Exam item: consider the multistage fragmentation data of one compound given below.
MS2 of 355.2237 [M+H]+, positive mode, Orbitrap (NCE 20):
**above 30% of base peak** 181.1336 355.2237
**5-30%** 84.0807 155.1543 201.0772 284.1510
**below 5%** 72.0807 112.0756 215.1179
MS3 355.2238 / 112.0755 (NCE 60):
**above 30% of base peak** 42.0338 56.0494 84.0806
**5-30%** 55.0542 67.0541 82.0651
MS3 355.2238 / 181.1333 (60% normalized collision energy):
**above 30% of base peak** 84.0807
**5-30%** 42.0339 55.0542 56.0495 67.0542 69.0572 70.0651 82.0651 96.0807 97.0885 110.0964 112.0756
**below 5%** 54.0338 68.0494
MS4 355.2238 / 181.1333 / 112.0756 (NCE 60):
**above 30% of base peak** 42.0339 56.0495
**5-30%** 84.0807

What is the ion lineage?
C19H27N6O+, minus C13H17N5 gives C6H10NO+
C19H27N6O+, minus C9H10N4 gives C10H17N2O+, minus C4H7N gives C6H10NO+
{"formula": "C19H26N6O", "smiles": "O=C(Nc1cccc(Cn2cncn2)c1)N1CCCC(N2CCCC2)C1"}
